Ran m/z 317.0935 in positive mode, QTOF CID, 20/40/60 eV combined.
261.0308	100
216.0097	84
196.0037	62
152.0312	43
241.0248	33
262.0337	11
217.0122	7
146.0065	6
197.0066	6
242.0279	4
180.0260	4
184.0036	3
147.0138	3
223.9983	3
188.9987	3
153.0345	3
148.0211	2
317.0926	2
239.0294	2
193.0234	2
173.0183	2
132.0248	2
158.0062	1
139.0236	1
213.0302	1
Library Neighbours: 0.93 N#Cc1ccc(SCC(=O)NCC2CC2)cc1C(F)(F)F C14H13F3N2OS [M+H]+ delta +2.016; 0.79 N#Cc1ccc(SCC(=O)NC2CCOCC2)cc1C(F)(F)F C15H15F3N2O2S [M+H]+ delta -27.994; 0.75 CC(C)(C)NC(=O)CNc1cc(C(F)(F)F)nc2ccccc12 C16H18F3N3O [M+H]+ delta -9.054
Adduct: [M+H]+
Candidate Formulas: C14H15F3N2OS (+1.6 ppm), C9H10F6N6 (-2.8 ppm), C11H22ClFN2OS2 (+5.1 ppm), C13H13N6O2P (+7.8 ppm), C9H16N8OS2 (-8.3 ppm); 69 CHNOPSFCl formulas within 10 ppm
Formula: C14H15F3N2OS
Neutral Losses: C4H8 (butene) to 261.0308
Rdbe: 7
Smiles: CC(C)(C)NC(=O)CSc1ccc(C#N)c(C(F)(F)F)c1
